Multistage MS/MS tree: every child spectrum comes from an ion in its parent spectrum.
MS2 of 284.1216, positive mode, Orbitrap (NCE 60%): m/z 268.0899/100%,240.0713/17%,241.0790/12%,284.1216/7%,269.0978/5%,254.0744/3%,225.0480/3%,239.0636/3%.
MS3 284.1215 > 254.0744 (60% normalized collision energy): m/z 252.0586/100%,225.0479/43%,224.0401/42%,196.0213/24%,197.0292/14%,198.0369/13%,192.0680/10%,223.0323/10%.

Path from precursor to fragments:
C16H18N3S+ -(C2H6)-> C14H12N3S+
ADDUCT: [M]+
FORMULA: C16H18N3S+
CLASS: Organoheterocyclic compounds / Benzothiazines
SMILES: CN(C)c1ccc2nc3ccc(=[N+](C)C)cc-3sc2c1
